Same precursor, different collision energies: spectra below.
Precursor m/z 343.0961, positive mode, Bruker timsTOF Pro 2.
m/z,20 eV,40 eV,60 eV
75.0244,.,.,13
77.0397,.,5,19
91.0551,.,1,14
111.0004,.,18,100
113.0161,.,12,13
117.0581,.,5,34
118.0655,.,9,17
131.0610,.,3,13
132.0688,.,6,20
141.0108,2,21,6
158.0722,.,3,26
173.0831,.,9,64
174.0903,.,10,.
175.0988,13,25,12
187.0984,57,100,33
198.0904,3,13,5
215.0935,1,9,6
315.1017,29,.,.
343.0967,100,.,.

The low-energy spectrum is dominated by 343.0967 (C17H16ClN4O2+), the high-energy spectrum by 111.0004 (C6H4Cl+).
Q: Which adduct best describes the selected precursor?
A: [M+H]+
Q: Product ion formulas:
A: 315.1017 C16H16ClN4O+, 187.0984 C10H11N4+, 158.0722 C9H8N3+, 141.0108 C7H6ClO+, 118.0655 C8H8N+, 117.0581 C8H7N+, 113.0161 C6H6Cl+, 111.0004 C6H4Cl+
Q: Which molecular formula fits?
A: C17H15ClN4O2
Q: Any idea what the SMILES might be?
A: Cn1cnnc1-c1ccccc1NC(=O)COc1ccc(Cl)cc1
Q: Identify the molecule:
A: 2-(4-chlorophenoxy)-N-[2-(4-methyl-4H-1,2,4-triazol-3-yl)phenyl]acetamide
